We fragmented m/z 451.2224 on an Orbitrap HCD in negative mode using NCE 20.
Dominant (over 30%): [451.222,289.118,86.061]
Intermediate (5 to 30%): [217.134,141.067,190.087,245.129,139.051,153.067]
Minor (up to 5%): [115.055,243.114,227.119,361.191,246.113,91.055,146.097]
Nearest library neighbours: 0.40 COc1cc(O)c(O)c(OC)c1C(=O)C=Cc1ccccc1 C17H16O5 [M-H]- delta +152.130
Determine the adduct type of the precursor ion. [M-H]-
Which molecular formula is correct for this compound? C26H32N2O5
Fragment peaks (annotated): 289.118 C15H17N2O4-; 217.134 C13H17N2O-; 190.087 C11H12NO2-; 141.067 C6H9N2O2-; 86.061 C4H8NO-
What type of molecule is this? Peptoid-peptide hybrids
Annotation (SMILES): CCOC(=O)C(CCc1ccccc1)NC(C)C(=O)N(CC(=O)O)C1Cc2ccccc2C1
Q: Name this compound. Delapril
